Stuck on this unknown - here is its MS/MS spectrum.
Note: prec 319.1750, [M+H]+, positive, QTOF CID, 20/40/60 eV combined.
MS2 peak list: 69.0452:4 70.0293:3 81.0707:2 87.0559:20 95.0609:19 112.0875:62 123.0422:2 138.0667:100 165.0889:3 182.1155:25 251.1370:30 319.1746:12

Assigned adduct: [M+H]+. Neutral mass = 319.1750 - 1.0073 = 318.1677 Da.
Of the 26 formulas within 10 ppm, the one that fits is C14H21F3N4O (+3.1 ppm, RDBE 5).
Annotated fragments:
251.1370 C11H18F3N2O+, loss of C3H4N2
182.1155 C8H15F3N+, loss of C6H7N3O
138.0667 C6H8N3O+, loss of C8H14F3N
112.0875 C5H10N3+, loss of C9H12F3NO
87.0559 C3H7N2O+, loss of C11H15F3N2
Verdict: 3-[2-(1H-pyrazol-1-yl)ethyl]-1-[(1S,2S)-2-(2,2,2-trifluoroethyl)cyclohexyl]urea, formula C14H21F3N4O, SMILES O=C(NCCn1cccn1)NC1CCCCC1CC(F)(F)F.
